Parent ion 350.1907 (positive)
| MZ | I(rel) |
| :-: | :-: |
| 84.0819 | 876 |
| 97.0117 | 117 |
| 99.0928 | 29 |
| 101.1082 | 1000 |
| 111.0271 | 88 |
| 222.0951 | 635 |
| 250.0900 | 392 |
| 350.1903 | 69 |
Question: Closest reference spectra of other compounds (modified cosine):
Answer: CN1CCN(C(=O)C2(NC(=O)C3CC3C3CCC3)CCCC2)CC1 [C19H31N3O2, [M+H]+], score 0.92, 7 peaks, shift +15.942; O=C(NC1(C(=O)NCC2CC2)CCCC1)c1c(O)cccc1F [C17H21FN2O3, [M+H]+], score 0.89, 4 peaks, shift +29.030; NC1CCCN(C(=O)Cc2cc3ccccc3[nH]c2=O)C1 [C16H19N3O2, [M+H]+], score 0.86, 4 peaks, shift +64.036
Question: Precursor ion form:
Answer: [M+H]+
Question: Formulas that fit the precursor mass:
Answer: C11H27N9S2 (+1.0 ppm), C18H27N3O2S (+2.9 ppm), C15H29Cl2N5 (+9.8 ppm); 38 CHNOPSFCl formulas within 10 ppm
Question: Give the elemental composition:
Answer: C18H27N3O2S
Question: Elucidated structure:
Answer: CN1CCN(C(=O)C2(NC(=O)CCc3ccsc3)CCCC2)CC1
Question: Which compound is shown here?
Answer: N-[1-(4-methylpiperazine-1-carbonyl)cyclopentyl]-3-(thiophen-3-yl)propanamide
Question: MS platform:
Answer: Bruker timsTOF Pro 2
Question: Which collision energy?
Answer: stepped 20/40/60 eV
Question: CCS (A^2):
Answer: 177.0
